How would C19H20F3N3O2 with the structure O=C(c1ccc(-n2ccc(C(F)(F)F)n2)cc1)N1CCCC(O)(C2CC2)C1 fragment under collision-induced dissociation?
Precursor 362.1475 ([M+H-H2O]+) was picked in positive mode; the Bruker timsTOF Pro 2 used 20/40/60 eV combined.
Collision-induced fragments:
**BIG PEAKS (> 30 %)** 239.044 [C11H6F3N2O+]
**MID-SIZE PEAKS (5–30 %)** 191.042, 211.049 [C10H6F3N2+], 362.148 [C19H19F3N3O+]
**SMALL PEAKS (≤ 5 %)** 116.050, 142.054, 184.038
Collision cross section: 192.5
